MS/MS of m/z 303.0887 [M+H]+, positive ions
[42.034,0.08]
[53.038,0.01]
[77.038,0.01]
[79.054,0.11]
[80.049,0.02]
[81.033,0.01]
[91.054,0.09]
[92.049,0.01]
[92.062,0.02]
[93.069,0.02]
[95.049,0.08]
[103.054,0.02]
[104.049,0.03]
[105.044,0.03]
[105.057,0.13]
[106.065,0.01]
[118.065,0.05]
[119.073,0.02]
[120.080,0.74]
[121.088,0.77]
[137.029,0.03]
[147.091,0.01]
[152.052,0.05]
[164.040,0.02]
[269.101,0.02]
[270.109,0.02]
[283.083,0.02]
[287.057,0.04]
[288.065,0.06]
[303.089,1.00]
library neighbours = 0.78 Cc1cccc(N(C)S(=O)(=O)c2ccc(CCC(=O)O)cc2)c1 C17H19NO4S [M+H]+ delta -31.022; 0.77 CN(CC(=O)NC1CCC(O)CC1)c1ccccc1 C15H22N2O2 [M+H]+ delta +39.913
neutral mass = 302.0813
formula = C12H13F3N4S
smiles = CN(C)c1cccc(-n2c(C(F)(F)F)nn(C)c2=S)c1
instrument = Orbitrap ID-X
collision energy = NCE 20/45/60 merged
